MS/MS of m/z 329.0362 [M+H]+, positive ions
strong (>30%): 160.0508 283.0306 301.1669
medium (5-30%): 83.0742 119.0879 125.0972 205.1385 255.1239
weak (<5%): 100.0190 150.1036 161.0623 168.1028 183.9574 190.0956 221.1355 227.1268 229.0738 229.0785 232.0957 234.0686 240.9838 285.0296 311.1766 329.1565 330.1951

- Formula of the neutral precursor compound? C13H13ClN2O4S
- Report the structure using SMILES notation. O=C(O)C1N(S(=O)(=O)c2ccc(Cl)cc2C#N)CC1(C)C
- MS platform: Bruker timsTOF Pro 2
- Energy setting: 20 eV
- Collision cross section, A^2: 174.4
